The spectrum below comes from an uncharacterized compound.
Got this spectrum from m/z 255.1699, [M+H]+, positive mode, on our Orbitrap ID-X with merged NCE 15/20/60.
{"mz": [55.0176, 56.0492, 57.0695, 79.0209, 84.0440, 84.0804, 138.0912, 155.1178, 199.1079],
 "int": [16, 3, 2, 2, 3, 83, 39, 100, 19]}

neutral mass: 254.1630
precursor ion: C13H23N2O3+
fragments: 199.1079 C9H15N2O3+, 155.1178 C8H15N2O+, 138.0912 C8H12NO+, 84.0804 C5H10N+, 55.0176 C3H3O+
neutral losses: C4H8 (butene) to 199.1079; C5H8O2 (C5H8O2 (Boc group as isobutene + CO2)) to 155.1178
diagnostic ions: 84.0804 = tetrahydropyridinium (piperidine type)
formula: C13H22N2O3
rdbe: 4
groups: amide; carbamate; piperidine
smiles: C=CC(=O)N1CCCC(NC(=O)OC(C)(C)C)C1
